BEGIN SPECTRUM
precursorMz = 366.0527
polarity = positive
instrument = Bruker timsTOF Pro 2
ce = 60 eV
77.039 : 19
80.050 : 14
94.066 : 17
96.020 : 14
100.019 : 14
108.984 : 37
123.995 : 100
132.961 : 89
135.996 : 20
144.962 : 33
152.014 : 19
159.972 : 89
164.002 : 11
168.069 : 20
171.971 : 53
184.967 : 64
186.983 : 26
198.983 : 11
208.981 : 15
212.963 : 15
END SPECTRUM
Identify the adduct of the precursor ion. [M+H]+
Mass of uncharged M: 365.0446
Can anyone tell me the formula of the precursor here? C15H14Cl2N5O2+
Determine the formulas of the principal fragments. 186.983 C7H5Cl2N2+, 184.967 C7H3Cl2N2+, 144.962 C6H3Cl2+, 108.984 C6H2Cl+, 77.039 C6H5+
Suggest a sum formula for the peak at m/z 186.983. C7H5Cl2N2+
Identify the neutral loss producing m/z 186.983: C8H9N3O2
Which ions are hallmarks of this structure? 77.039 = phenyl
State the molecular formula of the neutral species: C15H13Cl2N5O2
Total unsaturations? 11
Identify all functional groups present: benzene ring, aryl chloride
Structure, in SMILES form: c1ccc(Cl)c(-c2noc(-c3cn(CC4(C)COC4)nn3)n2)c1Cl
